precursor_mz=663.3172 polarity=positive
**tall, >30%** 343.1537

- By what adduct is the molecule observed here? [2M+Na]+
- Give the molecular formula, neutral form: C19H20N4O
- What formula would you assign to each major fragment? 343.1537 C19H20N4NaO+
- MS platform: Bruker timsTOF Pro 2
- CE: stepped 20/40/60 eV
- CCS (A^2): 274.3
